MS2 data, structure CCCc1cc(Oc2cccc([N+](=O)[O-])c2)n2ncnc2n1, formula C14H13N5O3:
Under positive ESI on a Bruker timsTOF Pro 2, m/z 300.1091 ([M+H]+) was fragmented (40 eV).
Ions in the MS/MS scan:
76.032 6 "C6H4+"
92.026 4
95.049 2 "C6H7O+"
111.031 5
122.059 9
137.083 22 "C6H9N4+"
150.054 50
150.091 5
163.062 3 "C7H7N4O+"
170.061 11
179.093 81 "C8H11N4O+"
184.076 5
197.083 3 "C11H9N4+"
212.107 49
225.078 3 "C12H9N4O+"
226.086 52
254.117 100 "C14H14N4O+"
271.071 2 "C12H9N5O3+"
300.111 7 "C14H14N5O3+"
